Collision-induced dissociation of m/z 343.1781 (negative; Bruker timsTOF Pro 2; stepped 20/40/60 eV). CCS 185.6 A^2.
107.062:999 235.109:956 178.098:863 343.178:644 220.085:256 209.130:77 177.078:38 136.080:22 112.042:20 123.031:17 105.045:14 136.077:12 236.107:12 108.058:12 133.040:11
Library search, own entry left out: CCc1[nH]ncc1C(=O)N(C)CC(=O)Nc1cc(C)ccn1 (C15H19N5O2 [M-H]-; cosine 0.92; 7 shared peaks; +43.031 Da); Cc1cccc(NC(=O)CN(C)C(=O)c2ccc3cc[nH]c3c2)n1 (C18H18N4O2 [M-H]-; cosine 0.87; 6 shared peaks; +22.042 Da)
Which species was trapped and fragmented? [M-H]-
Which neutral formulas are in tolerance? C18H24N4O3 (+1.6 ppm), C18H32O2S2 (+2.9 ppm), C15H25F5N2O (-9.7 ppm); 43 CHNOPSFCl formulas within 10 ppm
Molecular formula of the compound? C18H24N4O3
Q: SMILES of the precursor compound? Cc1ccnc(NC(=O)CN(C)C(=O)C2CC(=O)N(CC3CC3)C2)c1
Name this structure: 2-{1-[1-(cyclopropylmethyl)-5-oxopyrrolidin-3-yl]-N-methylformamido}-N-(4-methylpyridin-2-yl)acetamide
